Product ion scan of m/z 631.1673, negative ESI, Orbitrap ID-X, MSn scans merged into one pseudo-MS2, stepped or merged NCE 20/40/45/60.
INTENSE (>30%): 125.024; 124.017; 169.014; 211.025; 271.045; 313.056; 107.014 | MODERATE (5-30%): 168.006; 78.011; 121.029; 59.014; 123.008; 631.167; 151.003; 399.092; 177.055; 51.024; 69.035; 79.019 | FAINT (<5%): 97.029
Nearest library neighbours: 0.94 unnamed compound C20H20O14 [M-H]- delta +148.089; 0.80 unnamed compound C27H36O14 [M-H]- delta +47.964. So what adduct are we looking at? [M-H]-. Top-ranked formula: C30H32O15. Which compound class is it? Lipids and lipid-like molecules > Prenol lipids. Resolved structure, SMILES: CC12CC3(O)OC(O1)C1(COC(=O)c4ccccc4)C3CC21OC1OC(COC(=O)c2cc(O)c(O)c(O)c2)C(O)C(O)C1O. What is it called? galloylpaeoniflorin. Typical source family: Paeoniaceae.
